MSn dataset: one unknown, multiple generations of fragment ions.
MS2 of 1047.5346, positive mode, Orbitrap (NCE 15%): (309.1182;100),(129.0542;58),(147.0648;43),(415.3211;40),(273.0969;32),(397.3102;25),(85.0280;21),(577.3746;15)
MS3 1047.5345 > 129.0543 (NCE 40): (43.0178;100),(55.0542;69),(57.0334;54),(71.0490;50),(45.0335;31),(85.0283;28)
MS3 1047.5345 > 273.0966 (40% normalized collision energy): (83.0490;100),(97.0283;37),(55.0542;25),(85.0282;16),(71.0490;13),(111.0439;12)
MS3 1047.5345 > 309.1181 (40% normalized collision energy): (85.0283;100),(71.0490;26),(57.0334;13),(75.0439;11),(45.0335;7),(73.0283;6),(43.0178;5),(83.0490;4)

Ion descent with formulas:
C51H83O22+ -(C45H74O19)-> C6H9O3+
C51H83O22+ -(C39H62O13)-> C12H21O9+
1. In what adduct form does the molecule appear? [M+H]+
2. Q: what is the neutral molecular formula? C51H82O22
3. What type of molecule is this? Lipids and lipid-like molecules > Steroids and steroid derivatives
4. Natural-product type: Terpenoids / Steroids
5. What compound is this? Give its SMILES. CC1CCC2(OC1)OC1CC3C4CC=C5CC(OC6OC(CO)C(OC7OC(CO)C(O)C(OC8OC(CO)C(O)C(O)C8O)C7O)C(O)C6OC6OC(C)C(O)C(O)C6O)CCC5(C)C4CCC3(C)C1C2C
6. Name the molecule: Zingiberen newsaponin
